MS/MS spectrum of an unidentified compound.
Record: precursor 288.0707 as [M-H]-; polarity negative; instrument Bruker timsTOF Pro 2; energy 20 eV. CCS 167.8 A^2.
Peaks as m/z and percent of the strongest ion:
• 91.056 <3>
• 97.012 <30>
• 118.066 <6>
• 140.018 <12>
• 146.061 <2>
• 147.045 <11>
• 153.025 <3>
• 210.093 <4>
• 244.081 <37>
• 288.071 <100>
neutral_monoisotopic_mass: 289.0773
Identify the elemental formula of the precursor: C15H14NO3S-
Interpreted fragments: 244.081 C14H14NOS-; 153.025 C7H7NOS-; 147.045 C9H7O2-; 140.018 C6H6NOS-; 118.066 C8H8N-; 97.012 C5H5S-
Propose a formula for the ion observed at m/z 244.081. C14H14NOS-
Proposed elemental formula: C15H15NO3S
What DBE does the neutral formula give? 9
SMILES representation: c1scc(C)c1C(=O)NC(Cc1ccccc1)C(=O)O
